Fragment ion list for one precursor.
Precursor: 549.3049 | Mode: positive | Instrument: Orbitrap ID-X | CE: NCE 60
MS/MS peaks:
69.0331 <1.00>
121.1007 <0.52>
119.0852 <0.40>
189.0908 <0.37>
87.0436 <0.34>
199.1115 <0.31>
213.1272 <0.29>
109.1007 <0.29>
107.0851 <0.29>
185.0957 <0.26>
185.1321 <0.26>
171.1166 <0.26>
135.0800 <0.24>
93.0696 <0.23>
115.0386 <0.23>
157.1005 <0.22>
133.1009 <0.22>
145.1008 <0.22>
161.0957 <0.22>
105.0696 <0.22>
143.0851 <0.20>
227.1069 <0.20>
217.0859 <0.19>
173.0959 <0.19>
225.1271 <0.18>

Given [M+H]+, one obtains M = 549.3049 - 1.0073 = 548.2976 Da.
134 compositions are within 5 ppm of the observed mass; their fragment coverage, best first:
C29H39F3N4O3 +0.4 ppm, 100%
C27H36N10O3 +0.8 ppm, 100%
C31H45FO5S +0.8 ppm, 100%
C24H37FN10O4 -1.3 ppm, 100%
C30H44O9 -1.7 ppm, 100%
Candidate C30H44O9 preferred (-1.7 ppm, RDBE 9); candidates such as C27H36N10O3 achieve the same coverage only with more heteroatom kinds.
The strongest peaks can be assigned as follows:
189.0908 C12H13O2+, loss of C18H32O7
121.1007 C9H13+, loss of C21H32O9
119.0852 C9H11+, loss of C21H34O9
87.0436 C4H7O2+, loss of C26H38O7
69.0331 C4H5O+, loss of C26H40O8
The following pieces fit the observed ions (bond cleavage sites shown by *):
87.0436 *CC(C)C(=O)O
Solution: 20-Hydroxylganoderic acid G (C30H44O9), SMILES CC(CC(=O)CC(C)(O)C1CC(=O)C2(C)C3=C(C(=O)C(O)C12C)C1(C)CCC(O)C(C)(C)C1CC3O)C(=O)O.
Stereochemistry: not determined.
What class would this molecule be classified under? Prenol lipids
Taxa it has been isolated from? Ganoderma lucidum
